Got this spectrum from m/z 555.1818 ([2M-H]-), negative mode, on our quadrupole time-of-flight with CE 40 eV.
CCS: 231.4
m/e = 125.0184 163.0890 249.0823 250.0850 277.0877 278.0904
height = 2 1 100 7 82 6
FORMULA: C11H14N6OS
NAME: 2-cyclopropyl-N-{[4-(2H-1,2,3,4-tetrazol-5-yl)-1,3-thiazol-2-yl]methyl}propanamide
SMILES: CC(C(=O)NCc1nc(-c2nn[nH]n2)cs1)C1CC1
